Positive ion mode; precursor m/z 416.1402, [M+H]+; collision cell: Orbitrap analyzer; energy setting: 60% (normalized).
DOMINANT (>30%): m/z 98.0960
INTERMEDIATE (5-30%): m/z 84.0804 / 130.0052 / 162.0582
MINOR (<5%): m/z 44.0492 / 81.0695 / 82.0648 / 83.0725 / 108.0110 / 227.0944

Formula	C18H26ClN3O4S
Smiles	CS(=O)(=O)N1CCC(C(=O)N2CCC(COc3ccncc3Cl)CC2)CC1
